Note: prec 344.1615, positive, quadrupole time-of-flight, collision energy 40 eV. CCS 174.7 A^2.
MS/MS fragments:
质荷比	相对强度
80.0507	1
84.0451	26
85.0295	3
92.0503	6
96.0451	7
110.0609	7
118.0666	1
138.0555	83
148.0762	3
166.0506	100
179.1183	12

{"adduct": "[M+H]+", "neutral_mass": "343.1532", "precursor_ion": "C18H22N3O4+", "fragments": "166.0506 C8H8NO3+; 138.0555 C7H8NO2+; 84.0451 C4H6NO+", "formula": "C18H21N3O4", "smiles": "Cc1cc(O)cc(=O)n1CC(=O)N(C)C1CCOC1c1cccnc1"}
